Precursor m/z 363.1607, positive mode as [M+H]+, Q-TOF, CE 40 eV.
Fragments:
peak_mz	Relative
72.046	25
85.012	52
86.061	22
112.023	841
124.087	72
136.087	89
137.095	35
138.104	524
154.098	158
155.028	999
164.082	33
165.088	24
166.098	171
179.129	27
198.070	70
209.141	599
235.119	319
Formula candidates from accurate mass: C21H27FS2 (-1.1 ppm), C16H22N6O2S (+2.6 ppm), C9H25ClFN8O2P (+6.5 ppm), C13H28F2N2O3S2 (+6.9 ppm), C13H18N10O3 (-8.0 ppm); 82 CHNOPSFCl formulas within 10 ppm
Molecular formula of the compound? C16H22N6O2S
SMILES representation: CN(C)c1nccc(C2CN(C(=O)NCCc3cscn3)CCO2)n1
Which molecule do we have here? 2-[2-(dimethylamino)pyrimidin-4-yl]-N-[2-(1,3-thiazol-4-yl)ethyl]morpholine-4-carboxamide
